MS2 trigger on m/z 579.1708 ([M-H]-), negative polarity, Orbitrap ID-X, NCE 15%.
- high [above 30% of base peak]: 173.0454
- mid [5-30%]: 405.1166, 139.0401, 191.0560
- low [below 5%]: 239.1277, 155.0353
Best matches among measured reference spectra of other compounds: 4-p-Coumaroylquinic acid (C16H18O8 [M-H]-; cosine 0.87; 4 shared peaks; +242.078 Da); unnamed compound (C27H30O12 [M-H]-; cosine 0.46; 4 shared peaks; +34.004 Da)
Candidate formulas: C15H32F4N6O11S (-0.9 ppm), C27H32O14 (-1.9 ppm), C22H34F5N2O6PS (-2.5 ppm), C29H34F2O6S2 (+2.7 ppm), C19H32F3N4O11P (+4.0 ppm); 377 CHNOPSFCl formulas within 5 ppm
What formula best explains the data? C27H32O14
Exercise: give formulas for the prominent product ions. 191.0560 C7H11O6-; 173.0454 C7H9O5-; 139.0401 C7H7O3-
Which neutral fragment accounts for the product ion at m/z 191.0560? C20H20O8
Elucidated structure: C1(O)C(COC(=O)c2ccccc2)OC(Oc2ccc(O)cc2COC(=O)C2(O)C(O)CCC(O)C2O)C(O)C1O
